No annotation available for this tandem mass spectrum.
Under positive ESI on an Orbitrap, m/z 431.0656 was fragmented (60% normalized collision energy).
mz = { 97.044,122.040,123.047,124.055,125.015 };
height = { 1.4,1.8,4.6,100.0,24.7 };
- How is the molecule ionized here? [M+H]+
- Which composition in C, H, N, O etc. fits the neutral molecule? C18H20ClFN2O3S2
- What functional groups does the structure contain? amide; aniline nitrogen; sulfonamide; thioether; benzene ring; aryl fluoride; aryl chloride
- Top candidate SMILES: CS(=O)(=O)N(CC(=O)NCCSCc1cccc(Cl)c1)c1ccc(F)cc1
